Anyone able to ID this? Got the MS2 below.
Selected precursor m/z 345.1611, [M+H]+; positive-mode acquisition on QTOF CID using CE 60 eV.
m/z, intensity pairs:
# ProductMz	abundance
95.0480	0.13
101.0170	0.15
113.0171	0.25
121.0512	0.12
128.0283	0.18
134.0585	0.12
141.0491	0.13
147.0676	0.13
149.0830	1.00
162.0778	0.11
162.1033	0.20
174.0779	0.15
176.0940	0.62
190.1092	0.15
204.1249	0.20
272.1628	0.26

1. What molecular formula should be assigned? C15H20N8S
2. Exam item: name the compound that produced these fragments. 1-{3-ethyl-[1,2,4]triazolo[4,3-b]pyridazin-6-yl}-4-(3-methyl-1,2,4-thiadiazol-5-yl)-1,4-diazepane
3. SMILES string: n1c(C)nsc1N1CCCN(c2ccc3nnc(CC)n3n2)CC1
